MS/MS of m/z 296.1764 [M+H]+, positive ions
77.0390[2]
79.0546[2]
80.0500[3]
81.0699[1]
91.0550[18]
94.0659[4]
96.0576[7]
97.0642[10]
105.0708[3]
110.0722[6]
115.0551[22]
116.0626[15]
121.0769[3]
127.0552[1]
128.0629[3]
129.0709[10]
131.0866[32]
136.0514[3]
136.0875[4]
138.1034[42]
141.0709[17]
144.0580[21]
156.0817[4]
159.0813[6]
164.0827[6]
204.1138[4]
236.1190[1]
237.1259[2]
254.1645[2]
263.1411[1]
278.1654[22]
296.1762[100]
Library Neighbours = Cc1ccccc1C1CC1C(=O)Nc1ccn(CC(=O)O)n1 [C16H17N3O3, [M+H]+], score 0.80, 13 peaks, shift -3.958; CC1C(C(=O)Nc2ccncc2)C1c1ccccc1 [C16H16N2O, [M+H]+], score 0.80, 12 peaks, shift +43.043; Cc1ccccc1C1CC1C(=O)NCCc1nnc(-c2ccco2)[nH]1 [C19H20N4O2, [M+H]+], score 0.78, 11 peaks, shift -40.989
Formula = C18H21N3O
Name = N-(3-cyclopropyl-4-methyl-1H-pyrazol-5-yl)-2-(2-methylphenyl)cyclopropane-1-carboxamide
Smiles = c1(NC(=O)C2CC2c2ccccc2C)[nH]nc(C2CC2)c1C
Instrument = Bruker timsTOF Pro 2
Collision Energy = 20/40/60 eV combined
Ccs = 181.0
